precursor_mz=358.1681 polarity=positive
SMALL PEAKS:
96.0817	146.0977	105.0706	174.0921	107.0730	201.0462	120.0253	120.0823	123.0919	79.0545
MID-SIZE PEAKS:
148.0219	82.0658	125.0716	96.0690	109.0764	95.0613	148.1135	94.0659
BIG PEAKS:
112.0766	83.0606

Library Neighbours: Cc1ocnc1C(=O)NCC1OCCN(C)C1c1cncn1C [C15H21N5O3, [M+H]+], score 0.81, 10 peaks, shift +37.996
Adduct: [M+H]+
Candidate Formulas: C18H20FN5O2 (+2.0 ppm), C13H21ClFN9 (+4.4 ppm), C12H25ClFN5O4 (+8.2 ppm); 53 CHNOPSFCl formulas within 10 ppm
Formula: C18H20FN5O2
Smiles: c1(F)ccc(C(=O)NCC2OCCN(C)C2c2cncn2C)cc1C#N
Instrument: Bruker timsTOF Pro 2
Collision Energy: 60 eV
Ccs: 187.7
